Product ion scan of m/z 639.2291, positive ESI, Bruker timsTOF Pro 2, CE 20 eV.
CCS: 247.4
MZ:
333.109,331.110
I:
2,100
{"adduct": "[2M+Na]+", "formula": "C15H20N2O3S"}
